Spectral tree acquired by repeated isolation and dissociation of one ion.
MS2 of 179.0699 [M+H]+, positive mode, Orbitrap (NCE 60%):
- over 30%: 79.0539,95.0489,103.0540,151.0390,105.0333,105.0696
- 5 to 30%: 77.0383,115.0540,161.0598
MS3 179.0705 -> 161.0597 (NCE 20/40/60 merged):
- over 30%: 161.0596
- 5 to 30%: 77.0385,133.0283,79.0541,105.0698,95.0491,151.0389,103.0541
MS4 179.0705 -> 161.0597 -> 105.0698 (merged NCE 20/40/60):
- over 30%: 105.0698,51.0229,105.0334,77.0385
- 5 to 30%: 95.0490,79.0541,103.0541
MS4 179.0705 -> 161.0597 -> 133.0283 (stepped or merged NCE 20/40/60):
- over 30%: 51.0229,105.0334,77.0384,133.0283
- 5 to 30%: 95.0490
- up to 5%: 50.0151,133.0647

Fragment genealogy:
C10H11O3+ -(H2O)-> C10H9O2+ -(C2O2)-> C8H9+
C10H11O3+ -(H2O)-> C10H9O2+ -(C2H4)-> C8H5O2+
1. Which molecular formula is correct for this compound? C10H10O3
2. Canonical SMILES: C(=O)(O)c1cccc2c1OC(C)C2
